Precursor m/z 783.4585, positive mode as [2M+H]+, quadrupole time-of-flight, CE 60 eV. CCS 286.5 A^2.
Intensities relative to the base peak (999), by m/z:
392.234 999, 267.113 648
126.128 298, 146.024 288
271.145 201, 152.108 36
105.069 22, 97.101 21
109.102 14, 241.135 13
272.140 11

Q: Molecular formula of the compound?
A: C24H29N3O2
Q: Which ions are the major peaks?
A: 392.234 C24H30N3O2+, 271.145 C16H19N2O2+, 267.113 C16H15N2O2+, 146.024 C8H4NO2+, 126.128 C8H16N+
Q: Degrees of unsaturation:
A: 12
Q: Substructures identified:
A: amide; urea; benzene ring
Q: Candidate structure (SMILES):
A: C1CC12CCCN(C(=O)Nc1ccc(C(=O)NCCc3ccccc3)cc1)CC2
